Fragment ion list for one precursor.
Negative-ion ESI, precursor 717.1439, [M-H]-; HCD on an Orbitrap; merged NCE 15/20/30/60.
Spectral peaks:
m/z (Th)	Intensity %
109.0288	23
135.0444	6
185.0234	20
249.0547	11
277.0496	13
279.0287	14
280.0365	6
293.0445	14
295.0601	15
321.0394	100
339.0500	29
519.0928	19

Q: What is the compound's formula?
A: C36H30O16
Q: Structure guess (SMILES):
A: O=C(C=Cc1ccc(O)c(O)c1C(=Cc1ccc(O)c(O)c1)C(=O)OC(Cc1ccc(O)c(O)c1)C(=O)O)OC(Cc1ccc(O)c(O)c1)C(=O)O
Q: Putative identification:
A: Salvianolic acid E
